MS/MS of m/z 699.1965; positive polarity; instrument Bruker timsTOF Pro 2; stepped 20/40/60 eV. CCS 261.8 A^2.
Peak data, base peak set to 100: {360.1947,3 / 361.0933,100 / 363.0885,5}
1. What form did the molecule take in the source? [2M+Na]+
2. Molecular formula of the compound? C16H19ClN2O4
3. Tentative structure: CC(=O)NC(CC(=O)N1CCC(C(=O)O)C1)c1ccc(Cl)cc1
